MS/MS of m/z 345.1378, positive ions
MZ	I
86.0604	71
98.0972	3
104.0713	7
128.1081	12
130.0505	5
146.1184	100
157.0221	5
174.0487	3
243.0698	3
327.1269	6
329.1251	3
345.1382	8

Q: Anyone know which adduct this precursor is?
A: [M+H]+
Q: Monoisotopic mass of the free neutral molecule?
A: 344.1303
Q: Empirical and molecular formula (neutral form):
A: C16H22ClFN2O3
Q: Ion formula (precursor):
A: C16H23ClFN2O3+
Q: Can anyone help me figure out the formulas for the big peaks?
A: 146.1184 C7H16NO2+; 128.1081 C7H14NO+; 86.0604 C4H8NO+
Q: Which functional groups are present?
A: alcohol; urea; benzene ring; morpholine; aryl fluoride; aryl chloride
Q: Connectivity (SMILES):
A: CC(O)CC1COCCN1C(=O)NCCc1c(F)cccc1Cl
Q: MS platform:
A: Bruker timsTOF Pro 2
Q: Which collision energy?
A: stepped 20/40/60 eV
Q: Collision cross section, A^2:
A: 173.4
